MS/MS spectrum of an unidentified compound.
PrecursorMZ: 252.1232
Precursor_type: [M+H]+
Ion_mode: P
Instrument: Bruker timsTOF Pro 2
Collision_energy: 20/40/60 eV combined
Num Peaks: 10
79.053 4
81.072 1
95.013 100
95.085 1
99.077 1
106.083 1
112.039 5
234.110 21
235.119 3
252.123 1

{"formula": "C13H17NO4", "smiles": "O=C(O)CC1CCCCC1NC(=O)c1ccco1"}
